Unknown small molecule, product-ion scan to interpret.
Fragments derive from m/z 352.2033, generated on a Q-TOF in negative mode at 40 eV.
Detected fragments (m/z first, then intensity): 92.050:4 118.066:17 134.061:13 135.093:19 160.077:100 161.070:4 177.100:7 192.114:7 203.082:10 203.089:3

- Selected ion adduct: [M-H]-
- Enter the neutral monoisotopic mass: 353.2103
- Fragment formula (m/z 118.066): C8H8N-
- Deduce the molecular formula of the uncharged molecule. C21H27N3O2
- What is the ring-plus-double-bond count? 10
- What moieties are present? amide, urea, benzene ring
- Identify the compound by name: N-{3-[1-({methyl[1-(4-methylphenyl)ethyl]carbamoyl}amino)ethyl]phenyl}acetamide
- Top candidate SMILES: CC(=O)Nc1cccc(C(C)NC(=O)N(C)C(C)c2ccc(C)cc2)c1
